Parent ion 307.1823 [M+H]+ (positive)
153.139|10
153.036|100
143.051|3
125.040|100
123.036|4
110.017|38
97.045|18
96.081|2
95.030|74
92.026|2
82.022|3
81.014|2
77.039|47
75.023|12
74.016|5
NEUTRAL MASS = 306.1744
FORMULA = C17H23FN2O2
SMILES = COc1cc(C(=O)N2CCC3(CCNCC3)CC2)ccc1F
INSTRUMENT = Bruker timsTOF Pro 2
COLLISION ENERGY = 60 eV
CCS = 189.1
